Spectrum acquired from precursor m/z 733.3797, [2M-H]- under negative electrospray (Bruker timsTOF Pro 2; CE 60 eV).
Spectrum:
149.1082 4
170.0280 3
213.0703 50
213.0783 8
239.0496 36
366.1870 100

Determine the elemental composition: C18H29N3O3S. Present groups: sulfonamide, urea, benzene ring. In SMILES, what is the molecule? CNS(=O)(=O)c1cccc(C(C)NC(=O)NC2CCC(C)(C)CC2)c1.
